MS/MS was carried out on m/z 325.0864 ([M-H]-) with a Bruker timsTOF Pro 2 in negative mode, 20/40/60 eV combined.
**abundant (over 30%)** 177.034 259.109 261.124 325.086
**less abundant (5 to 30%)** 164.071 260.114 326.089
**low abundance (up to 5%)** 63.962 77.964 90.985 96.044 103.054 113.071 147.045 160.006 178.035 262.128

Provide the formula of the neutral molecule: C14H18N2O5S. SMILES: O=C(O)CC(NC(=O)CN1CCCS1(=O)=O)c1ccccc1.
